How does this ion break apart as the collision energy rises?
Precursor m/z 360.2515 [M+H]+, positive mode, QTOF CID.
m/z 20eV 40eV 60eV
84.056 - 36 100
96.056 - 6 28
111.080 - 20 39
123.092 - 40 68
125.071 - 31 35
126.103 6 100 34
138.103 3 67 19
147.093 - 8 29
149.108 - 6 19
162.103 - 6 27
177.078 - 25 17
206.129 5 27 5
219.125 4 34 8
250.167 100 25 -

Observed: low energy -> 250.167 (C12H20N5O+) base peak; high energy -> 84.056 (C3H6N3+) base peak.
Assign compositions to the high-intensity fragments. 250.167 C12H20N5O+; 219.125 C11H15N4O+; 206.129 C11H16N3O+; 177.078 C8H9N4O+; 162.103 C9H12N3+; 149.108 C9H13N2+; 147.093 C9H11N2+; 138.103 C7H12N3+
Molecular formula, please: C18H29N7O
Give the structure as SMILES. CCCn1c(C)nnc1CNC1CC(=O)N(C)C1c1c(C)nn(C)c1C
